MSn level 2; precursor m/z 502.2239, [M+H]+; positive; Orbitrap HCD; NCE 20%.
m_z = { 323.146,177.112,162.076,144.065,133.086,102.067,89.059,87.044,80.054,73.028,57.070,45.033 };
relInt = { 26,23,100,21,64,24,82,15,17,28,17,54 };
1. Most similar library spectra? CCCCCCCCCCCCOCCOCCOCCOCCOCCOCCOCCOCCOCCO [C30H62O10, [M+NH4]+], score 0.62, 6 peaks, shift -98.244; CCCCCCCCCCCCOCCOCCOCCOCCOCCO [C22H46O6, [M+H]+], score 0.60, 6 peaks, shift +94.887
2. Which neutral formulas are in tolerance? C18H35N3O13 (-0.7 ppm), C22H39Cl2F2N3OS (+1.5 ppm), C25H37F2NO3S2 (-3.3 ppm), C25H29F2N5O4 (-4.3 ppm), C18H34F6N3O4P (-5.0 ppm); 116 CHNOPSFCl formulas within 5 ppm
3. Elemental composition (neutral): C18H35N3O13
4. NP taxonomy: Carbohydrates; Polyols; Amino cyclitols
5. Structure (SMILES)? NC1C(OC2C(CO)OC(OC3C(CO)OC(O)C(N)C3O)C(N)C2O)OC(CO)C(O)C1O
6. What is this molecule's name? D-Glucosaminide
